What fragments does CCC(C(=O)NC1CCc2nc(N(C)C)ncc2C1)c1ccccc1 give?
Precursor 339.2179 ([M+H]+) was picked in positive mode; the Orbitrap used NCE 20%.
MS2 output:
peak 176.118 / 8 "C10H14N3+"; peak 193.144 / 4 "C10H17N4+"; peak 339.217 / 100 "C20H27N4O+"
